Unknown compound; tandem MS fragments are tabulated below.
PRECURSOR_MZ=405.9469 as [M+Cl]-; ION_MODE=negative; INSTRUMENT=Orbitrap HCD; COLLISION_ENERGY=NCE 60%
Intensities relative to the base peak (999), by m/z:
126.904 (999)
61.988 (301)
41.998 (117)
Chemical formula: C9H11FIN3O4. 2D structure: Nc1nc(=O)n(C2OC(CO)C(O)C2F)cc1I. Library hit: Fiacitabine.
